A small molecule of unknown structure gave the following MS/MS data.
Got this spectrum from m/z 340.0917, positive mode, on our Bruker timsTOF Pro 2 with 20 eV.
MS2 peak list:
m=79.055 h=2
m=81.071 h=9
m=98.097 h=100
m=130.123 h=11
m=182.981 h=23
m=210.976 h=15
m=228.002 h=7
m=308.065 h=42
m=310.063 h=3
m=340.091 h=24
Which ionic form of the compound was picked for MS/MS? [M+H]+. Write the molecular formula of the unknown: C16H22BrNO2. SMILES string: COCC1(CNC(=O)CCc2ccccc2Br)CCC1.
